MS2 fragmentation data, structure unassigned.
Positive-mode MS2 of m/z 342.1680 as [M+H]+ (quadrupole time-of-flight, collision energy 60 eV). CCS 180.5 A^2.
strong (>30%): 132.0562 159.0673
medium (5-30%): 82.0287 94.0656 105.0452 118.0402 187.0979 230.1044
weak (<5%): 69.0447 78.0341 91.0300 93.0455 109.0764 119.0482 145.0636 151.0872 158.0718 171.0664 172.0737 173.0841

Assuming [M+H]+, what neutral mass results? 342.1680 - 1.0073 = 341.1607 Da.
With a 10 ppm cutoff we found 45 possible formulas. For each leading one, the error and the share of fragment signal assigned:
C13H20FN7O3 -1.3 ppm, 99%
C16H19N7O2 +2.1 ppm, 100%
C15H23N3O6 +6.0 ppm, 97%
Note: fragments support C16H19N7O2 best. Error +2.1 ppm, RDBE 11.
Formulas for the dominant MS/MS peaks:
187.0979 C10H11N4+, loss of C6H9N3O2
159.0673 C8H7N4+, loss of C8H13N3O2
158.0718 C9H8N3+, loss of C7H12N4O2
132.0562 C7H6N3+, loss of C9H14N4O2
118.0402 C6H4N3+, loss of C10H16N4O2
Structural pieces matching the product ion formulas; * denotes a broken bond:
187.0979 *CCC(C*)Nc1ncnn2cccc12
118.0402 *c1ncnn2cccc12
Solution: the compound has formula C16H19N7O2 and SMILES N1(c2cc(=O)n(C)c(=O)n2C)CCC(Nc2ncnn3cccc23)C1.
